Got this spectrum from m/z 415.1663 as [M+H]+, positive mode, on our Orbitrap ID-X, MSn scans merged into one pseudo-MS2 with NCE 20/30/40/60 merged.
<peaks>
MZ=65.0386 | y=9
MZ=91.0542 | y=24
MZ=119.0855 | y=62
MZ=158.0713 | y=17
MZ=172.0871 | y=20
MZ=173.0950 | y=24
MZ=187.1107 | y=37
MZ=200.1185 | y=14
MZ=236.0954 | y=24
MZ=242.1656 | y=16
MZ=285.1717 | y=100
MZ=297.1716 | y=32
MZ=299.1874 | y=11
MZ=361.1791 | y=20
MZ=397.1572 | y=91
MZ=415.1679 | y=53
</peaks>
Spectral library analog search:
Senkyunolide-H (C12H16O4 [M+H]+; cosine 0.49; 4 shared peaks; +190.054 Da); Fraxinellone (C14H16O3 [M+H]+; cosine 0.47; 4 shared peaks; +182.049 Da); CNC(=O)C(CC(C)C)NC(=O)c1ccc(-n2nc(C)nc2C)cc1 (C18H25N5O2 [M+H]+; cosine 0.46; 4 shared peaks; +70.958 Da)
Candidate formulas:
C19H28Cl2N4O2 (+0.2 ppm), C12H27ClF4N6OS (-0.4 ppm), C25H28ClFS (+1.4 ppm), C17H26F4N2O3S (-2.4 ppm), C15H21ClF2N10 (-4.1 ppm); 80 CHNOPSFCl formulas within 5 ppm
Formula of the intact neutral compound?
C19H28Cl2N4O2
Peak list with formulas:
397.1572 C19H27Cl2N4O+; 297.1716 C17H21N4O+; 285.1717 C16H21N4O+
What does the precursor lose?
H2O (water) to 397.1572
Structural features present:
amide, aniline nitrogen, benzene ring, imidazole
Name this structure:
Tinostamustine
Proposed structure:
Cn1c(CCCCCCC(=O)NO)nc2cc(N(CCCl)CCCl)ccc21
